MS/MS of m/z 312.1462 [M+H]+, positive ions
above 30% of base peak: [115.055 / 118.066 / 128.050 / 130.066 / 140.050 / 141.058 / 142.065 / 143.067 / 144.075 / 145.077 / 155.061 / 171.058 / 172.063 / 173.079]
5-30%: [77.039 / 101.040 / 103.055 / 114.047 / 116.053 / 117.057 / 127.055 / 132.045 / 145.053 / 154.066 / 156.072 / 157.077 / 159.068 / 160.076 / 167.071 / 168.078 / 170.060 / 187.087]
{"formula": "C16H17N5O2", "fragments": "155.061 C10H7N2+; 141.058 C10H7N+; 140.050 C10H6N+; 130.066 C9H8N+; 128.050 C9H6N+", "smiles": "COc1cc(CNC(=O)C(C)n2cncn2)c2ccccc2n1", "name": "N-[(2-methoxyquinolin-4-yl)methyl]-2-(1H-1,2,4-triazol-1-yl)propanamide", "instrument": "Bruker timsTOF Pro 2", "collision_energy": "60 eV", "ccs": "171.2"}
